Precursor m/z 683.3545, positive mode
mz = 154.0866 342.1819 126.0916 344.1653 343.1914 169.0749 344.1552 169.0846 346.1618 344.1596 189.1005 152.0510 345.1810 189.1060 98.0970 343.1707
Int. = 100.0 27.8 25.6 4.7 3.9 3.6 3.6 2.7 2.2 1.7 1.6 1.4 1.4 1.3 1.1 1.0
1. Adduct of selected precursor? [2M+H]+
2. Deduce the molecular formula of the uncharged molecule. C19H23N3O3
3. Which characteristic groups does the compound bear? amide, lactam, benzene ring
4. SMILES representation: Cc1nc(-c2ccc(NC(=O)CN3CCCCCC3=O)cc2)oc1C
5. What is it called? N-[4-(4,5-dimethyl-1,3-oxazol-2-yl)phenyl]-2-(2-oxoazepan-1-yl)acetamide
6. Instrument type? Bruker timsTOF Pro 2
7. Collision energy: 40 eV
8. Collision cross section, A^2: 263.4
